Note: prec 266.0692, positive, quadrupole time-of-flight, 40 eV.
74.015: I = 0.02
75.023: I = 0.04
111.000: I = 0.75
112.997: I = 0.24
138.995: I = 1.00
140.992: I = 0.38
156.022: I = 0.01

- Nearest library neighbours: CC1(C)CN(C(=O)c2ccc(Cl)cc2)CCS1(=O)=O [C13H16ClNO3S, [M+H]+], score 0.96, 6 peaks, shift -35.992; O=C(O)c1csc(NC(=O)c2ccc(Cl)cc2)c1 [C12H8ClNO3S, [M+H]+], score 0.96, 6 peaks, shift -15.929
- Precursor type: [M+H]+
- Best-fit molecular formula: C12H12ClN3O2
- Known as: 4-chloro-N-[2-(1,2,4-oxadiazol-3-yl)propan-2-yl]benzamide
- SMILES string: CC(C)(NC(=O)c1ccc(Cl)cc1)c1ncon1
